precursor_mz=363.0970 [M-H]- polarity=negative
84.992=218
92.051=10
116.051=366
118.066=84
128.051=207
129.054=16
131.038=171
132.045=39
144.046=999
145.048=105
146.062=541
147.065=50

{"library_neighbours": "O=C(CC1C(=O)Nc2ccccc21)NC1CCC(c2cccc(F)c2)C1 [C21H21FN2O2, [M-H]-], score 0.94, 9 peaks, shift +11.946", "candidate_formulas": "C18H15F3N2O3 (+2.2 ppm), C14H21ClF4O4 (-6.0 ppm), C11H21ClN8S2 (+6.5 ppm); 128 CHNOPSFCl formulas within 10 ppm", "formula": "C18H15F3N2O3", "precursor_ion": "C18H14F3N2O3-", "fragments": "146.062 C9H8NO-, 144.046 C9H6NO-, 116.051 C8H6N-", "rdbe": "11", "groups": "amide, lactam, benzene ring, trifluoromethyl", "smiles": "O=C1CC(C(=O)NCc2ccc(OC(F)(F)F)cc2)c2ccccc2N1", "instrument": "Bruker timsTOF Pro 2", "collision_energy": "60 eV", "ccs": "182.5"}
